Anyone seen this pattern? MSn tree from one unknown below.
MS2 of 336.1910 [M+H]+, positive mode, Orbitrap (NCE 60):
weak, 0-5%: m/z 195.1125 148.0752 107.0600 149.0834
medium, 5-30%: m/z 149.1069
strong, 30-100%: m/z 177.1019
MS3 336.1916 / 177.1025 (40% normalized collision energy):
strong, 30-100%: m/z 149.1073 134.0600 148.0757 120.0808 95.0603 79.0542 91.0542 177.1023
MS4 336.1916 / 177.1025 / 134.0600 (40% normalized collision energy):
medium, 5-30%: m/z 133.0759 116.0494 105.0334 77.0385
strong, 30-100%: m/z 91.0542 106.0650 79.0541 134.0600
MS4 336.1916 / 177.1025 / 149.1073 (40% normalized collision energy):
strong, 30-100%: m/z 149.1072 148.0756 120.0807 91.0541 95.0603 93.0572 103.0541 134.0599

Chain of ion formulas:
C17H26N3O4+, minus C7H13NO3 gives C10H13N2O+, minus C2H5N gives C8H8NO+
C17H26N3O4+, minus C7H13NO3 gives C10H13N2O+, minus CO gives C9H13N2+
Q: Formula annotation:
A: C17H25N3O4
Q: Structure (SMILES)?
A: CC(C)CC(NC(=O)Cn1nc2c(cc1=O)CCCCC2)C(=O)O
Q: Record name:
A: 4-Methyl-2-(2-(3-oxo-2H,3H,5H,6H,7H,8H,9H-cyclohepta(C)pyridazin-2-YL)acetamido)pentanoic acid
